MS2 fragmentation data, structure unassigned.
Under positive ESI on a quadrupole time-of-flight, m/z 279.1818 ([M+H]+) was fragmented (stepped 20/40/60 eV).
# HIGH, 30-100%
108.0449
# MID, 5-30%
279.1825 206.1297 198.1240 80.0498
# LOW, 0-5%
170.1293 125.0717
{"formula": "C14H22N4O2", "smiles": "CN(C)C(=O)CN1CCN(C(=O)c2cccn2C)CC1"}
